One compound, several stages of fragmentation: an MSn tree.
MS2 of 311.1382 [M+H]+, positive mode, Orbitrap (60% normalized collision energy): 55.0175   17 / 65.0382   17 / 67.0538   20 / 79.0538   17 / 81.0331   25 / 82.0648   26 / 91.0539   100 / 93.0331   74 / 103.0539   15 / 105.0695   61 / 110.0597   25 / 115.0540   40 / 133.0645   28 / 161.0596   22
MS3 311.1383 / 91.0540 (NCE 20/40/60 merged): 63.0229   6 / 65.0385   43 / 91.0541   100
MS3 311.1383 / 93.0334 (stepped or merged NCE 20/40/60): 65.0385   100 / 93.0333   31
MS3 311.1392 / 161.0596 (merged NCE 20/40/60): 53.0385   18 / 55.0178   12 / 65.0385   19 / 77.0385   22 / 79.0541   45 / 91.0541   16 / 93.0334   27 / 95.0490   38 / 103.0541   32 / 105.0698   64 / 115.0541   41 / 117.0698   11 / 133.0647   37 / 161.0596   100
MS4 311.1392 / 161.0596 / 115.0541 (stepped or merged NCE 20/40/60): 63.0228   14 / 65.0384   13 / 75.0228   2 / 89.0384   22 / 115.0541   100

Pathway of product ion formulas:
C18H19N2O3+, minus C11H12N2O3 gives C7H7+
C18H19N2O3+, minus C12H14N2O2 gives C6H5O+
C18H19N2O3+, minus C8H10N2O gives C10H9O2+, minus CH2O2 gives C9H7+
FORMULA	C18H18N2O3
SMILES	O=C(NCc1ccccc1)NCC(c1ccco1)c1ccco1
